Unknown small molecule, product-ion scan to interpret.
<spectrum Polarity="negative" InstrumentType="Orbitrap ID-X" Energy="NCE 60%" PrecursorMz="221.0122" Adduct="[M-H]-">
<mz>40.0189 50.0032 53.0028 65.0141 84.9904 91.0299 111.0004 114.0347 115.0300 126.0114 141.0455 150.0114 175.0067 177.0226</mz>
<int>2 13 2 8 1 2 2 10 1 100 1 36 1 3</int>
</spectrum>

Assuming [M-H]-, what neutral mass results? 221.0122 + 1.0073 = 222.0195 Da.
Searched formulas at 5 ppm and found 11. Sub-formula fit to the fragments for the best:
C9H7N2O3P +0.2 ppm, 99%
C10H7ClN2O2 -0.6 ppm, 99%
C5H4F2N4O4 -2.6 ppm, 98%
Both C10H7ClN2O2 and C9H7N2O3P account for the product ions equally. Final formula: C10H7ClN2O2 (-0.6 ppm, RDBE 8).
Fragment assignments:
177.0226 C9H6ClN2-, loss of carbon dioxide (CO2)
65.0141 C3HN2-, loss of C7H5ClO2
50.0032 C3N-, loss of C7H6ClNO2
In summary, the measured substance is c1cc(Cl)ccc1-n1cc(C(=O)O)cn1, of composition C10H7ClN2O2.
